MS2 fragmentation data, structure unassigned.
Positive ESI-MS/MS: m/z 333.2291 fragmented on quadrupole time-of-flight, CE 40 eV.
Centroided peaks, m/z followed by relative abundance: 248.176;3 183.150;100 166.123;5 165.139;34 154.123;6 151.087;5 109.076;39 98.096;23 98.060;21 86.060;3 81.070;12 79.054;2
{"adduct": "[M+H]+", "neutral_mass": "332.2212", "precursor_ion": "C18H29N4O2+", "fragments": "183.150 C10H19N2O+, 165.139 C10H17N2+, 109.076 C6H9N2+", "formula": "C18H28N4O2", "rdbe": "7", "groups": "amide; lactam; piperidine; pyrazole", "smiles": "Cc1c(CCC(=O)N2CCCCC2CN2CCCC2=O)cnn1C"}
